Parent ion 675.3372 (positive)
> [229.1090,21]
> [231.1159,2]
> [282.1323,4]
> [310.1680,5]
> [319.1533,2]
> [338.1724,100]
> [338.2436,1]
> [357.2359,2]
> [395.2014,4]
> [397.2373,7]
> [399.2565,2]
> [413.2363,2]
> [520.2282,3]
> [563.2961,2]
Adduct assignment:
[2M+H]+
Monoisotopic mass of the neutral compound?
337.1651
Elemental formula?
C17H19N7O
Write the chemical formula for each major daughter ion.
338.1724 C17H20N7O+; 229.1090 C12H13N4O+
Which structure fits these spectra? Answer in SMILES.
O=C(c1ccc2nncn2c1)N1CCCC1Cn1cc(C2CC2)nn1
Which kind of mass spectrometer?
Bruker timsTOF Pro 2
CE:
40 eV
Collision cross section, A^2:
257.9
